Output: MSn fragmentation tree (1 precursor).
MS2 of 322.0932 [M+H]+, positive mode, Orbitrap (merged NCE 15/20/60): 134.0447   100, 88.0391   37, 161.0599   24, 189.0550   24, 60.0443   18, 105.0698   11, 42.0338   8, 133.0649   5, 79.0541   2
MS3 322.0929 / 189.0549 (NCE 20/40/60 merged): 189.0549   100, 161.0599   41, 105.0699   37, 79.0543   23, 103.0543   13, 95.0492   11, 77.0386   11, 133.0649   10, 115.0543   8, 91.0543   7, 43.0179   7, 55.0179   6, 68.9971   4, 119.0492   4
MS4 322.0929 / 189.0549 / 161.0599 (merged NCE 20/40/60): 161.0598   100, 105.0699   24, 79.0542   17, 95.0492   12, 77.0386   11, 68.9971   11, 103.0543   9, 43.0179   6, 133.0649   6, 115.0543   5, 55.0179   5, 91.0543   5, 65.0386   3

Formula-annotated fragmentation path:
C15H16NO7+, minus C4H7NO4 gives C11H9O3+, minus CO gives C10H9O2+
Formula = C15H15NO7
Class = Coumarins and derivatives / Hydroxycoumarins
Smiles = Cc1cc(=O)oc2c(CN(CC(=O)O)CC(=O)O)c(O)ccc12
Name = Calcein Blue
